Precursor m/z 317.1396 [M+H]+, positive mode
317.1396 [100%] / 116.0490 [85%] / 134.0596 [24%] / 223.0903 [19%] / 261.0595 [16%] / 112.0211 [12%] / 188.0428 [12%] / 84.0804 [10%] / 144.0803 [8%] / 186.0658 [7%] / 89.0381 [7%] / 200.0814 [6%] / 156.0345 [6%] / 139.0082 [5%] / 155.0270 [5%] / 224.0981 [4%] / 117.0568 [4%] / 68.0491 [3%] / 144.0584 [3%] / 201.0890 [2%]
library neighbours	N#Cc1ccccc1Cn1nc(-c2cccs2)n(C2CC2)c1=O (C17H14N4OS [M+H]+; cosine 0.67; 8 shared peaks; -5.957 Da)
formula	C19H16N4O
fragments	200.0814 C11H10N3O+; 186.0658 C10H8N3O+; 117.0568 C8H7N+; 116.0490 C8H6N+; 89.0381 C7H5+
smiles	N#Cc1ccccc1Cn1nc(C2CC2)n(-c2ccccc2)c1=O
instrument	Orbitrap ID-X
collision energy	merged NCE 20/45/60
